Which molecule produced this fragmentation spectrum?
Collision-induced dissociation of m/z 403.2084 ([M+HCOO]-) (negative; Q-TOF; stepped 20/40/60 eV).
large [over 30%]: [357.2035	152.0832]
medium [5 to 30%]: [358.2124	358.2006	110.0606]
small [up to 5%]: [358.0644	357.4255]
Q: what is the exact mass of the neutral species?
358.2117
What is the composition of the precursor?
C19H27N6O4-
Fragment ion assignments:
358.2124 C18H26N6O2-; 357.2035 C18H25N6O2-; 152.0832 C7H10N3O-; 110.0606 C6H8NO-
What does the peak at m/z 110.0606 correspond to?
C6H8NO-
What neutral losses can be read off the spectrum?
CH2O2 (formic acid from the adduct) to 357.2035
What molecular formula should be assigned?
C18H26N6O2
Molecular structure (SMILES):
COCc1nc(C)cc(NCC2CCC(=O)N(C)C2c2cnn(C)c2)n1
